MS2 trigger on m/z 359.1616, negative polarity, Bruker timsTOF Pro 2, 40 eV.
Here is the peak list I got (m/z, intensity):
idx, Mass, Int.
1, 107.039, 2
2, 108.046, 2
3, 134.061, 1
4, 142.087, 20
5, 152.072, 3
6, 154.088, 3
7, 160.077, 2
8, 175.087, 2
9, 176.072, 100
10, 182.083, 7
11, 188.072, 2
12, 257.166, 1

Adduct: [M-H]-
What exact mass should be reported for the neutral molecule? 360.1685
Parent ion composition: C19H23N2O5-
Which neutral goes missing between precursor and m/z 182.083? C10H11NO2
Give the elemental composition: C19H24N2O5
How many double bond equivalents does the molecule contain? 9
Tentative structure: O=C(COc1ccc(N2CCCC2=O)cc1)NC1(C(=O)O)CCCCC1
